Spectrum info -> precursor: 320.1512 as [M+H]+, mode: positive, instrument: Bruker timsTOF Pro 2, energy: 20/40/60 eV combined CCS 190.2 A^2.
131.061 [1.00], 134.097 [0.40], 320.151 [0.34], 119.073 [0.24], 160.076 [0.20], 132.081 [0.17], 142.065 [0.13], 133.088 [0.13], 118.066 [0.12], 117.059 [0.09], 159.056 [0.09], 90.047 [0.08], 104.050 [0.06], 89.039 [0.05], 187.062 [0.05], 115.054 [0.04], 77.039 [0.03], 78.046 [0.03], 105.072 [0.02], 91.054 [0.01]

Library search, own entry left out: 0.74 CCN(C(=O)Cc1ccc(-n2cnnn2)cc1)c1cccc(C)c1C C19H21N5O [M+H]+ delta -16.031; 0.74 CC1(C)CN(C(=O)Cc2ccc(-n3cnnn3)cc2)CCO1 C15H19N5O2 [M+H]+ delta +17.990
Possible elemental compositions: C18H17N5O (+1.9 ppm), C7H20ClF2N9O (-2.6 ppm), C12H19F2N5O3 (-5.2 ppm); 34 CHNOPSFCl formulas within 10 ppm
Based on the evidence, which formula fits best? C18H17N5O
Compound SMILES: Cc1cccc2c1N(C(=O)Cc1ccc(-n3cnnn3)cc1)CC2
Exam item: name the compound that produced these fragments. 1-(7-methyl-2,3-dihydro-1H-indol-1-yl)-2-[4-(1H-1,2,3,4-tetrazol-1-yl)phenyl]ethan-1-one
